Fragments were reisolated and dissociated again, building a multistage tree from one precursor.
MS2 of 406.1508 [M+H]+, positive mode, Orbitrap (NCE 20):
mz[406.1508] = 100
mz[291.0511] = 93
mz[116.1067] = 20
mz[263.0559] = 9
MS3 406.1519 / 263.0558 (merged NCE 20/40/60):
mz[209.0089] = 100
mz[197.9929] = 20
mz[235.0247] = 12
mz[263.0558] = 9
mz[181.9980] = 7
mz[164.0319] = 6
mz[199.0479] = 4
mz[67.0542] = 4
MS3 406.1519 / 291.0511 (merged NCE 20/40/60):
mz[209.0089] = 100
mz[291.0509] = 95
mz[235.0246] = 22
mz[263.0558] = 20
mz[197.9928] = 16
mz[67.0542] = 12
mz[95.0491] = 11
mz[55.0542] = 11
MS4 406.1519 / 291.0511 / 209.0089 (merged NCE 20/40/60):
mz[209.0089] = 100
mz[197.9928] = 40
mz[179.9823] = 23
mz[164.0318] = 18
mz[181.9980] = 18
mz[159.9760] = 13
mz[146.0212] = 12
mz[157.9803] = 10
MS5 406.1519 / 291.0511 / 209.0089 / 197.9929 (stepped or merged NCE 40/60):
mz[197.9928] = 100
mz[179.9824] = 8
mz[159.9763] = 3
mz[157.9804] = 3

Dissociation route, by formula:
C18H24ClF3N3O2+, minus C7H13NO2 gives C11H11ClF3N2+
C18H24ClF3N3O2+, minus C6H13NO gives C12H11ClF3N2O+, minus C5H6O gives C7H5ClF3N2+
Question: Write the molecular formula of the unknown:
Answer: C18H23ClF3N3O2
Question: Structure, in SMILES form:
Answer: COC1CCCN(C(=O)C2CCN(c3ncc(C(F)(F)F)cc3Cl)CC2)C1
